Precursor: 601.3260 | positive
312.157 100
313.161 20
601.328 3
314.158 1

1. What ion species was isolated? [2M+Na]+
2. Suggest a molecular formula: C17H23NO3
3. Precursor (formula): C34H46N2NaO6+
4. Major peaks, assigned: 312.157 C17H23NNaO3+
5. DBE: 7
6. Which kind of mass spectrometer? Bruker timsTOF Pro 2
7. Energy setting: 20 eV
8. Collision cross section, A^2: 254.2
